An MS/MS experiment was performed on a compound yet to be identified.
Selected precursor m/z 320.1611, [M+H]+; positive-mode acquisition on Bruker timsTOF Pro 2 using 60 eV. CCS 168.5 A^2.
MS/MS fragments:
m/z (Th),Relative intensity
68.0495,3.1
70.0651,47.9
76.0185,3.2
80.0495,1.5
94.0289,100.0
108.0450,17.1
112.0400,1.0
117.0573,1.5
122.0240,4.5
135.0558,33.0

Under [M+H]+, neutral M equals 320.1611 - 1.0073 = 319.1538 Da.
Elemental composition C16H21N3O4 (+1.9 ppm, RDBE 8), picked from 30 formulas within 10 ppm.
The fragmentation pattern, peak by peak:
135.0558 C7H7N2O+, loss of C9H15NO3
122.0240 C6H4NO2+, loss of C10H18N2O2
108.0450 C6H6NO+, loss of C10H16N2O3
94.0289 C5H4NO+, loss of C11H18N2O3
76.0185 C5H2N+, loss of C11H20N2O4
70.0651 C4H8N+, loss of C12H14N2O4; pyrrolinium (proline/pyrrolidine immonium)
68.0495 C4H6N+, loss of C12H16N2O4
Parts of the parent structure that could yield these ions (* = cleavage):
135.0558 *c1ccnc(C(=O)NC)c1
122.0240 *Oc1ccnc(C(*)=O)c1
108.0450 *C(=O)c1cc(*)ccn1
94.0289 *Oc1ccnc(*)c1
It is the C16H21N3O4 compound drawn as CNC(=O)c1cc(OC2CCN(C(=O)C3(O)CCC3)C2)ccn1.
